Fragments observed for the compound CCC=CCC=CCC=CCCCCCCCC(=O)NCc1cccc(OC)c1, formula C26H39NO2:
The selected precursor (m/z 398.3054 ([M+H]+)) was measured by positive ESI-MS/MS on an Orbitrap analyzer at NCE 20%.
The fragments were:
81.0698	6	C6H9+
95.0857	6	C7H11+
121.0651	100	C8H9O+
136.0761	18	C8H10NO+
138.0918	35	C8H12NO+
398.3071	7	C26H40NO2+
